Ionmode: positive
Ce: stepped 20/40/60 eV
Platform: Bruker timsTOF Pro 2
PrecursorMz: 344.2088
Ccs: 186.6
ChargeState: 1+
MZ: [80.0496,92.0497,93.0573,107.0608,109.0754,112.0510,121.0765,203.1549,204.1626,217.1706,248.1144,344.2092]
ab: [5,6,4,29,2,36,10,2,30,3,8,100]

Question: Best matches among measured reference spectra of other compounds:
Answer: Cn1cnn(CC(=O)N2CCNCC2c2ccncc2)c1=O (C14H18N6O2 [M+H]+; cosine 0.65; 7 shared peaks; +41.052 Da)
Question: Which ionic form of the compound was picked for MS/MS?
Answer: [M+H]+
Question: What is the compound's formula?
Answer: C18H25N5O2
Question: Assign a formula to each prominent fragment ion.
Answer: 204.1626 C13H20N2+, 112.0510 C4H6N3O+, 107.0608 C6H7N2+
Question: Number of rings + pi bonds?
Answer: 9
Question: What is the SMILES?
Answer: Cn1cnn(CC(=O)N(Cc2ccncc2)CC2CCCCC2)c1=O
Question: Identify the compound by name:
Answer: N-(cyclohexylmethyl)-2-(4-methyl-5-oxo-4,5-dihydro-1H-1,2,4-triazol-1-yl)-N-[(pyridin-4-yl)methyl]acetamide
